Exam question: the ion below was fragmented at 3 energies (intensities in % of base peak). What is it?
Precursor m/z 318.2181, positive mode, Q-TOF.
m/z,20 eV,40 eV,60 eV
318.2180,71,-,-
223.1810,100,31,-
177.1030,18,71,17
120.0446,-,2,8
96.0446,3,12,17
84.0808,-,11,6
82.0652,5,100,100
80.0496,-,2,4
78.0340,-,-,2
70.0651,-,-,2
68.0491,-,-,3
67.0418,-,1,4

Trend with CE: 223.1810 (C13H23N2O+) dominant early, 82.0652 (C5H8N+) dominant late.
Question: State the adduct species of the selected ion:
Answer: [M+H]+
Question: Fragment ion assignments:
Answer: 223.1810 C13H23N2O+; 177.1030 C10H13N2O+; 96.0446 C5H6NO+; 84.0808 C5H10N+; 82.0652 C5H8N+
Question: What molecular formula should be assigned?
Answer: C18H27N3O2
Question: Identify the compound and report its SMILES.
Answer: O=C(CN1CCC(Oc2cccnc2)C1)NCC1CCCCC1
